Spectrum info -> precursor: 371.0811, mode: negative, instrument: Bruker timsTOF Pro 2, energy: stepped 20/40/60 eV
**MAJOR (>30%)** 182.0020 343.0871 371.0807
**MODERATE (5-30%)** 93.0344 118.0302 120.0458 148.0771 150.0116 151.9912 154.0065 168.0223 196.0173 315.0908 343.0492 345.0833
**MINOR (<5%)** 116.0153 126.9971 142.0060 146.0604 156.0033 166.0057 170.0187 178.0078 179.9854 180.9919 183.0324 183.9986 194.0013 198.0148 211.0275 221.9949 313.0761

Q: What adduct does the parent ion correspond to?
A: [M-H]-
Q: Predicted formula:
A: C19H17ClN2O4
Q: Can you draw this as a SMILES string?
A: O=C(CN1C(=O)COc2ccc(Cl)cc21)NC1CCOc2ccccc21
